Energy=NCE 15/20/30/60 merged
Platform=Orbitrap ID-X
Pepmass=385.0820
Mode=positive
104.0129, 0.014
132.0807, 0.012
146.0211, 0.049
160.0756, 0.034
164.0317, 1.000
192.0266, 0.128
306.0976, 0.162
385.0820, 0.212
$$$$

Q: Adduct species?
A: [M+H]+
Q: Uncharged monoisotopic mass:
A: 384.0755
Q: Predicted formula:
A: C17H15F3N2O3S
Q: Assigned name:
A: 7-methanesulfonyl-1-[5-(trifluoromethyl)pyridine-2-carbonyl]-1,2,3,4-tetrahydroquinoline
Q: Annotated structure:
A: FC(F)(F)c1ccc(C(=O)N2CCCc3ccc(S(C)(=O)=O)cc32)nc1
